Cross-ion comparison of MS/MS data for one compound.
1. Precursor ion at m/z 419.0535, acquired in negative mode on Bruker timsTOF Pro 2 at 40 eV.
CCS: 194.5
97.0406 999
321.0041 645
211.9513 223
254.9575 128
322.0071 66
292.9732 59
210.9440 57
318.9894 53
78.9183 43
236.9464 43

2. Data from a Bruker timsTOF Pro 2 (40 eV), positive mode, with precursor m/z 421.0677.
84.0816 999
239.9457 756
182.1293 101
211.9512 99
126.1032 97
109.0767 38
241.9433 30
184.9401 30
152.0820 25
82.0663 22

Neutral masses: 420.0608 from 419.0535 as [M-H]-, 420.0604 from 421.0677 as [M+H]+.
Formula	C18H18BrFN4O2
Fragments	from the [M-H]- precursor, 321.0041 C14H11BrFN2O-, 292.9732 C12H7BrFN2O-, 254.9575 C9H5BrFN2O-, 211.9513 C8H4BrFN-, 97.0406 C4H5N2O-
Smiles	CCc1nc(C2CCCCN2C(=O)c2cc3c(F)cc(Br)cc3[nH]2)no1
Name	6-bromo-2-[2-(5-ethyl-1,2,4-oxadiazol-3-yl)piperidine-1-carbonyl]-4-fluoro-1H-indole
